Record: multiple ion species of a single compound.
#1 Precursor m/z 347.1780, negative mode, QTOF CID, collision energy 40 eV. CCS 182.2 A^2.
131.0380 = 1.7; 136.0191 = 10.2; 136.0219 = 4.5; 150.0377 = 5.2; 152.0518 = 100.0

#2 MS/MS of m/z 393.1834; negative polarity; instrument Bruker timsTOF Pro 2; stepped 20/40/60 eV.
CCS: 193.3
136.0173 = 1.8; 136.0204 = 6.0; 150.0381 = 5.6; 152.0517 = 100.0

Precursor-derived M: 348.1853 from 347.1780 as [M-H]-; 348.1852 from 393.1834 as [M+HCOO]-.
What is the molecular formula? C19H25FN2O3
Which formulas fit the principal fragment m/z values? from the [M-H]- precursor, 152.0518 C8H7FNO-; 150.0377 C8H5FNO-; 136.0219 C7H3FNO-
What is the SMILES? C(=O)(CC(C)NC(=O)C1CCCCC1)N1CCOc2ccc(F)cc21
